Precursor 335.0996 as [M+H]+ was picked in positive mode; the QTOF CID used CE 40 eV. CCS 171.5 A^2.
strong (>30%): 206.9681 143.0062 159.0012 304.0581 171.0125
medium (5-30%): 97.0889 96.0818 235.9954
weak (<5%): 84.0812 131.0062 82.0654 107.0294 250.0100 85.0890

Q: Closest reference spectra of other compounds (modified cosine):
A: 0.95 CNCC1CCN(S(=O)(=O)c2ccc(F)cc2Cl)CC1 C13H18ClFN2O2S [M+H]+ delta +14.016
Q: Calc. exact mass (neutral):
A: 334.0918
Q: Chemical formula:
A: C14H20ClFN2O2S
Q: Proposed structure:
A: c1(S(=O)(=O)N2CCC(CNC)CC2)cc(C)c(F)cc1Cl
